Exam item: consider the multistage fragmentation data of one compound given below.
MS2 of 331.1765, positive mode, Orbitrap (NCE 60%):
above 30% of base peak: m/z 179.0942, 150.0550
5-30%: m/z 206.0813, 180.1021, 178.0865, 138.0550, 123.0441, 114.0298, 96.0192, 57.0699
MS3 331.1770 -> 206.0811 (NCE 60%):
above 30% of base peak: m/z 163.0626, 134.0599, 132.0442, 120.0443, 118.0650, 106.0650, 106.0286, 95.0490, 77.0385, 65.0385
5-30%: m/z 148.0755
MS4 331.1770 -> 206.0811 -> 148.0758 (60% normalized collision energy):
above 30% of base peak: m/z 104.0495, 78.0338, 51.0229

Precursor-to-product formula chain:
C17H23N4O3+ -(C6H11N3)-> C11H12NO3+ -(C2H2O2)-> C9H10NO+
1. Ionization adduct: [M+H]+
2. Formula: C17H22N4O3
3. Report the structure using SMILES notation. COc1ccc2c(c1)N(C(=O)c1ncn(C(C)(C)C)n1)CC(C)O2
